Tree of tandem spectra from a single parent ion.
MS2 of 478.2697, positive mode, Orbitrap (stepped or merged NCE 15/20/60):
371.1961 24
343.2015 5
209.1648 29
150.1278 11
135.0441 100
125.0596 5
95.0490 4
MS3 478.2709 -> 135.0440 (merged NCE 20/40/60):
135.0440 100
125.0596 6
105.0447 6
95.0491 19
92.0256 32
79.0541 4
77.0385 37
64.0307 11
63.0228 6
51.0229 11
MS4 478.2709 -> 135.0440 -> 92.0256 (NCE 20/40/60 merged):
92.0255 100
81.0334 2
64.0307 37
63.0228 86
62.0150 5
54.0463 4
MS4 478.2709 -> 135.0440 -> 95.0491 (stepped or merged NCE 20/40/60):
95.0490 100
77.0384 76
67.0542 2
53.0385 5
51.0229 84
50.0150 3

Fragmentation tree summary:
C28H36N3O4+ -(C20H29N3O2)-> C8H7O2+ -(C2H3O)-> C6H4O+
C28H36N3O4+ -(C20H29N3O2)-> C8H7O2+ -(C2O)-> C6H7O+
{"adduct": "[M+H]+", "formula": "C28H35N3O4", "name": "1-ACETYL-N-BENZYL-4-(N-CYCLOPENTYL4-METHOXYBENZAMIDO)PIPERIDINE-4-CARBOXAMIDE", "smiles": "N(C(=O)c1ccc(OC)cc1)(C1CCCC1)C1(C(=O)NCc2ccccc2)CCN(C(C)=O)CC1"}
